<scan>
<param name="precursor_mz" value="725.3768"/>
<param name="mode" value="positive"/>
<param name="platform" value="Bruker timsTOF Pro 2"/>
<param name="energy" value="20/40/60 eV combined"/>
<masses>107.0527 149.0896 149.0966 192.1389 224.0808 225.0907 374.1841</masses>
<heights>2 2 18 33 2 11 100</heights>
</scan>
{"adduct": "[2M+Na]+", "formula": "C21H25N3O2", "smiles": "c1(CN(C)Cc2nc(-c3ccc(C)cc3)no2)cccc(OC(C)C)c1"}
